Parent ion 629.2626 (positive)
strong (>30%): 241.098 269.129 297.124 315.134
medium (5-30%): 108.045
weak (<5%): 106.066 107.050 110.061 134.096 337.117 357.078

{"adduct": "[2M+H]+", "formula": "C17H18N2O4", "fragments": "315.134 C17H19N2O4+; 269.129 C16H17N2O2+; 241.098 C14H13N2O2+", "smiles": "CC(Cc1ccc(NC(=O)c2cc(C3CC3)no2)cc1)C(=O)O", "instrument": "Bruker timsTOF Pro 2", "collision_energy": "20/40/60 eV combined", "ccs": "245.4"}
